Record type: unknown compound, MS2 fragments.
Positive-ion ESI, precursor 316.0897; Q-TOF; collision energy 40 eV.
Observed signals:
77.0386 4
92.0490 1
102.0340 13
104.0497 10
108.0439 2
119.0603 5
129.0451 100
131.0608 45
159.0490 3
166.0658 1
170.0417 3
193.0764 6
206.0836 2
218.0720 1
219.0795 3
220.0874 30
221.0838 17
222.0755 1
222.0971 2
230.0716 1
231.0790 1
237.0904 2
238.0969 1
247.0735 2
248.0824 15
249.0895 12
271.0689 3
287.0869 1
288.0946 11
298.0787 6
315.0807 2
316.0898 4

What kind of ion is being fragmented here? [M+H]+
What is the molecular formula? C16H11F2N3O2
Proposed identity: N-[4-(difluoromethoxy)phenyl]quinoxaline-2-carboxamide
Candidate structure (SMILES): O=C(Nc1ccc(OC(F)F)cc1)c1cnc2ccccc2n1
